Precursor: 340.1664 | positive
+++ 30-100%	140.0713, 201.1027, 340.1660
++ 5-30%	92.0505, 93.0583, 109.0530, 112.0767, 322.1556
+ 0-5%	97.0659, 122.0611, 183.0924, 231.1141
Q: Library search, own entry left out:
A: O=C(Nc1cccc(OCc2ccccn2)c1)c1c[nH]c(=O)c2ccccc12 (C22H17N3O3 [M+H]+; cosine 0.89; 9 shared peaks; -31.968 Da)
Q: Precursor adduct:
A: [M+H]+
Q: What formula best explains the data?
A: C19H21N3O3
Q: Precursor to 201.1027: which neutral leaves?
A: C7H9NO2
Q: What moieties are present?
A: amide; lactam; benzene ring; pyridine
Q: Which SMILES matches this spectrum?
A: O=C(CCC1CCC(=O)N1)Nc1cccc(OCc2ccccn2)c1
Q: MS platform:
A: Bruker timsTOF Pro 2
Q: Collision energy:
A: stepped 20/40/60 eV
Q: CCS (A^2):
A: 173.2
